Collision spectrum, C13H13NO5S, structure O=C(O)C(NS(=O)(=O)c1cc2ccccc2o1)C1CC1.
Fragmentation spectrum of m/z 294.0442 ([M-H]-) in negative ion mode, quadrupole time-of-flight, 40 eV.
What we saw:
DOMINANT | 117.035 [C8H5O-]
INTERMEDIATE | 196.007 [C8H6NO3S-] 77.965 [NO2S-]
CCS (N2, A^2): 163.5
